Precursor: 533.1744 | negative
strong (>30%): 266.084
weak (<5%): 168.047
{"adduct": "[2M-H]-", "formula": "C13H14FNO4", "fragments": "266.084 C13H13FNO4-", "smiles": "O=C(O)C1CCN(C(=O)COc2cccc(F)c2)C1", "instrument": "Bruker timsTOF Pro 2", "collision_energy": "20 eV", "ccs": "220.7"}
